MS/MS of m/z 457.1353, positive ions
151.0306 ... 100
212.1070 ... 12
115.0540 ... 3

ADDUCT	[M+H]+
FORMULA	C24H25ClN2O3S
SMILES	COc1ccc(S(=O)(=O)Nc2ccccc2CN(C)CC=Cc2ccc(Cl)cc2)cc1
NAME	kn-92
INSTRUMENT	Orbitrap ID-X
COLLISION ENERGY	30% (normalized)
